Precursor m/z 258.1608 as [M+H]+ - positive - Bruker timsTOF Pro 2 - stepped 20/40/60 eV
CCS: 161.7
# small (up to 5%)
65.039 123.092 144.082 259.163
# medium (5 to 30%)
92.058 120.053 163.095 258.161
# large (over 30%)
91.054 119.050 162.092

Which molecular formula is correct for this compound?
C15H19N3O
What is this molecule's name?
N-[2-(3,5-dimethyl-1H-pyrazol-1-yl)ethyl]-4-methylbenzamide
SMILES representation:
Cc1ccc(C(=O)NCCn2nc(C)cc2C)cc1
